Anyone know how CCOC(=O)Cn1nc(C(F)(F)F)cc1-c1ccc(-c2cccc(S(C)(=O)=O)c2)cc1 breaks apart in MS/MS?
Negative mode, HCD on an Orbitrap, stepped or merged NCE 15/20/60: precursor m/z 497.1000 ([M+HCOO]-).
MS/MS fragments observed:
S (above 30% of base peak): 44.9978 / 405.0515 / 451.0936. M (5-30%): 326.0659 / 336.0568 / 358.0548.
